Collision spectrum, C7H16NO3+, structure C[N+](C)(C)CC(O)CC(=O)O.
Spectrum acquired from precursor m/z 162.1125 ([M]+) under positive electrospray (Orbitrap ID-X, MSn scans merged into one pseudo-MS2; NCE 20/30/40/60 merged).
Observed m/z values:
43.0177 24 C2H3O+
44.0493 4 C2H6N+
57.0333 7 C3H5O+
58.0650 22 C3H8N+
59.0728 10 C3H9N+
60.0805 28 C3H10N+
85.0282 18 C4H5O2+
102.0912 25 C5H12NO+
103.0387 37 C4H7O3+
162.1124 100 C7H16NO3+
